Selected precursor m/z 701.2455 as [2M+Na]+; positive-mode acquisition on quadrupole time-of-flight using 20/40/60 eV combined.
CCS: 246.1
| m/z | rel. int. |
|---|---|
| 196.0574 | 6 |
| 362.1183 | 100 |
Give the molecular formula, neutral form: C17H19F2NO4. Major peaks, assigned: 196.0574 C10H8F2NO+. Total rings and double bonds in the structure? 8. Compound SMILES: CC1CC(C(=O)NC2(c3ccc(F)cc3F)CCC2)OC1C(=O)O.
